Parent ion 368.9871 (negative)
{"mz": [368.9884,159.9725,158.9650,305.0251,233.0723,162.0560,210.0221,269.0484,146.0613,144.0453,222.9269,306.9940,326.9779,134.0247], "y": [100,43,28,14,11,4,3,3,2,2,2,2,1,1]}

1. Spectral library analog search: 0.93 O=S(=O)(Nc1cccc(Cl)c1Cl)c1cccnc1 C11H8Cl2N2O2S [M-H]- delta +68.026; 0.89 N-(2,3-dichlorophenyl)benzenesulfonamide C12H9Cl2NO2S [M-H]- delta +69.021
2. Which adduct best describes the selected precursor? [M-H]-
3. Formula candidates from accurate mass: C15H12Cl2N2O3S (-0.5 ppm), C9H11Cl2F3N2O6 (-0.7 ppm), C19H9ClFO3P (-4.9 ppm), C10H4ClFN8O5 (-9.0 ppm); 178 CHNOPSFCl formulas within 10 ppm
4. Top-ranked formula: C15H12Cl2N2O3S
5. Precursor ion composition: C15H11Cl2N2O3S-
6. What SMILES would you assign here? c12ccc(S(=O)(=O)Nc3ccc(Cl)c(Cl)c3)cc1CCC(=O)N2
7. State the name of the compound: N-(3,4-dichlorophenyl)-2-oxo-1,2,3,4-tetrahydroquinoline-6-sulfonamide
8. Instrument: Bruker timsTOF Pro 2
9. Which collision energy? 40 eV
10. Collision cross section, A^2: 182.0
